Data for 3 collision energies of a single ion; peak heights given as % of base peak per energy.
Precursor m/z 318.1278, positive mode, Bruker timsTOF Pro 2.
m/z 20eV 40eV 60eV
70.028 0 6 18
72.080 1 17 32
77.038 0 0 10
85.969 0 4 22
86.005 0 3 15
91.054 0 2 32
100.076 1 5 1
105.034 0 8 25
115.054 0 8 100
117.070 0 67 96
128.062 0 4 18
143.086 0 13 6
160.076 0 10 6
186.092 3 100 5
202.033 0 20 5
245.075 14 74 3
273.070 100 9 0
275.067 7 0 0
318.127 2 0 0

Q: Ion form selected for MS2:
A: [M+H]+
Q: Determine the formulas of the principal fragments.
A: 273.070 C14H13N2O2S+, 245.075 C13H13N2OS+, 202.033 C11H8NOS+, 86.005 C3H4NS+, 72.080 C4H10N+, 70.028 C3H4NO+
Q: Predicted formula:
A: C16H19N3O2S
Q: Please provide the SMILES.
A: Cc1c(-c2ccccc2)[nH]c(SC(C)C(=O)N(C)C)nc1=O
